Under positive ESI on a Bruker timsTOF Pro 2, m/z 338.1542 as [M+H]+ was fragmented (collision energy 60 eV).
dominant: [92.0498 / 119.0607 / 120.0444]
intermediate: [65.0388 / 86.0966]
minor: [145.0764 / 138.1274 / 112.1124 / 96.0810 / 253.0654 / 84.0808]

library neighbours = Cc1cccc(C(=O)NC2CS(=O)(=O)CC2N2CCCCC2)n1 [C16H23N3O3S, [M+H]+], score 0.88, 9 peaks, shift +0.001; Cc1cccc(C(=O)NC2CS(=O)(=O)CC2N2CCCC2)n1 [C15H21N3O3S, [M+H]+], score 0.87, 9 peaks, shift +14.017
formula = C16H23N3O3S
precursor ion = C16H24N3O3S+
rdbe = 7
smiles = Cc1ccc(C(=O)NC2CS(=O)(=O)CC2N2CCCCC2)cn1
name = N-[1,1-dioxo-4-(piperidin-1-yl)-1lambda6-thiolan-3-yl]-6-methylpyridine-3-carboxamide
